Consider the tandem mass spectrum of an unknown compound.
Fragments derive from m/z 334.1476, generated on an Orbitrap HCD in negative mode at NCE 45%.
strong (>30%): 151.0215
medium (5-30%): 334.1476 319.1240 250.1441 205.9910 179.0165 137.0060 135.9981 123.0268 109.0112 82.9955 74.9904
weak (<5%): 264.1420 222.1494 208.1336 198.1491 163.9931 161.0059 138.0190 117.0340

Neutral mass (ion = [M-H]-): 334.1476 + 1.0073 = 335.1549 Da.
Exam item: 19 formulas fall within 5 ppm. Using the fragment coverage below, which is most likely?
C18H25NO3S -1.9 ppm, 100%
C11H22FN7O2S +2.7 ppm, 91%
C11H25N7OS2 -4.0 ppm, 87%
On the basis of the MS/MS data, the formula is C18H25NO3S (-1.9 ppm; 7 rings and double bonds).
Diagnostic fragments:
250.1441 C14H20NO3-, loss of C4H4S
179.0165 C9H7O2S-, loss of C9H17NO
151.0215 C8H7OS-, loss of C10H17NO2
123.0268 C7H7S-, loss of C11H17NO3
109.0112 C6H5S-, loss of C12H19NO3
Substructure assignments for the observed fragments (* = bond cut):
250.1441 *C1C(C(C)=O)=C(O)C(=O)N1CC(CC)CCCC
179.0165 *C(O)=C(C(C)=O)C(*)c1cccs1
Taken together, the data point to CCCCC(CC)CN1C(=O)C(O)=C(C(C)=O)C1c1cccs1 (C18H25NO3S).
